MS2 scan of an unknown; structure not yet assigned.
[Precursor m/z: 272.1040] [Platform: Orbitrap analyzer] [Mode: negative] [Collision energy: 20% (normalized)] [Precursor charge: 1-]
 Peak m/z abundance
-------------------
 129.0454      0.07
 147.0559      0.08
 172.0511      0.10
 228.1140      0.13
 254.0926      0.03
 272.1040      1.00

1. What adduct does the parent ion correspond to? [M-H]-
2. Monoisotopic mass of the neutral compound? 273.1113
3. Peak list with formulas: 228.1140 C13H14N3O-, 172.0511 C9H6N3O-, 129.0454 C8H5N2-
4. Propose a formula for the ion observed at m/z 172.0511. C9H6N3O-
5. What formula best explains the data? C14H15N3O3
6. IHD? 9
7. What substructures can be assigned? carboxylic acid, amide, benzene ring
8. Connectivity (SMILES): O=C(O)CCCCNC(=O)c1ccc2nccnc2c1
